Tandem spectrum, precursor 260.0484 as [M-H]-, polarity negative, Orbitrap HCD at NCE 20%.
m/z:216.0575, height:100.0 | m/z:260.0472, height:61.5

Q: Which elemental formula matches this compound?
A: C14H12ClNO2
Q: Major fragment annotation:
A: 216.0575 C13H11ClN-
Q: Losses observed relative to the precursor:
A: CO2 (carbon dioxide) to 216.0575
Q: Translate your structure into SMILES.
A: Cc1c(Cl)cccc1Nc1ccccc1C(=O)O
Q: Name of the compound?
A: tolfenamic acid
